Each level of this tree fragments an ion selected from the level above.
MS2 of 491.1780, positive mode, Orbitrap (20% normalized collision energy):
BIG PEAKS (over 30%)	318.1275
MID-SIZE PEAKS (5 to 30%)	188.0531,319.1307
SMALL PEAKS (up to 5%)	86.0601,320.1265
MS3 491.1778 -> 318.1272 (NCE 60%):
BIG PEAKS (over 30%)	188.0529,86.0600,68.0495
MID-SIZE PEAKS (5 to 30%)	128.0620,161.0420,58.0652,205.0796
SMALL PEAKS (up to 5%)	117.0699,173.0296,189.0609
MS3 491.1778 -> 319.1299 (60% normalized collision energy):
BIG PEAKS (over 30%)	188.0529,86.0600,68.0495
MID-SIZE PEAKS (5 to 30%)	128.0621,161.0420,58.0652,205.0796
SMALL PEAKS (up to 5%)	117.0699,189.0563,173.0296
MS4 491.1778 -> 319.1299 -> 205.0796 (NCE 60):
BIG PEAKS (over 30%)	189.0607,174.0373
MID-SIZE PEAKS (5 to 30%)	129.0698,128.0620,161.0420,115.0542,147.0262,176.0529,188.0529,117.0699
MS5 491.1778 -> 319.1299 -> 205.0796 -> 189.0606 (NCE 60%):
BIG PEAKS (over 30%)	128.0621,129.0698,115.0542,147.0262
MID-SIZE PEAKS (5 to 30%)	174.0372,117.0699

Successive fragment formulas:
C23H31N4O4S2+ -(C7H11NO2S)-> C16H20N3O2S+
So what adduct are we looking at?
[M+H]+
What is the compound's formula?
C23H30N4O4S2
Any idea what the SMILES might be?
CC(=O)NC(C(=O)N1CC(O)CC1C(=O)NCc1ccc(-c2scnc2C)cc1)C(C)(C)S
